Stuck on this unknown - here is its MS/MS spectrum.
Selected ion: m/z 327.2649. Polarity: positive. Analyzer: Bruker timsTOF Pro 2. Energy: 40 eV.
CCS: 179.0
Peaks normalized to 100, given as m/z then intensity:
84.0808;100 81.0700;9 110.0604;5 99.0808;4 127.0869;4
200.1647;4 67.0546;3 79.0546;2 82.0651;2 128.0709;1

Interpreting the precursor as [M+H]+ gives M = 327.2649 - 1.0073, i.e. 326.2576 Da.
Accurate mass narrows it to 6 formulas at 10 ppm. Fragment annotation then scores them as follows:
C18H34N2O3 +2.1 ppm, 100%
C16H31FN6 -5.5 ppm, 96%
C18H34F4 -6.3 ppm, 0%
C11H31FN8O2 +6.8 ppm, 0%
Peak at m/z 200.1647: consistent with C11H22NO2+ from C18H34N2O3, impossible for C16H31FN6.
Best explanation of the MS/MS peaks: C18H34N2O3 (+2.1 ppm, RDBE 3).
Proposed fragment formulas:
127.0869 C6H11N2O+, loss of C12H24O2
110.0604 C6H8NO+, loss of C12H27NO2
99.0808 C6H11O+, loss of C12H24N2O2
84.0808 C5H10N+, loss of C13H25NO3; tetrahydropyridinium (piperidine type)
81.0700 C6H9+, loss of C12H26N2O3
Product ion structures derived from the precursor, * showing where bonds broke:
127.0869 *NC(=O)N1CCC(*)CC1
110.0604 *C(=O)N1CCC(*)CC1
99.0808 *CC1CCCCO1
What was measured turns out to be C1CC(OCC2CCCCO2)CCN1C(=O)NC(C)C(C)(C)C, i.e. C18H34N2O3.
WARNING: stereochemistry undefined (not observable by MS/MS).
